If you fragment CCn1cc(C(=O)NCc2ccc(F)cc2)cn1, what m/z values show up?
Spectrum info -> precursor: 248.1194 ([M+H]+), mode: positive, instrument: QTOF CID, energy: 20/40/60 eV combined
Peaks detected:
abundant, >30%: m/z 109.046 [C7H6F+]
less abundant, 5-30%: m/z 83.030	123.056 [C6H7N2O+]	248.120 [C13H15FN3O+]
low abundance, <5%: m/z 95.025 [C4H3N2O+]
Collision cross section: 158.2
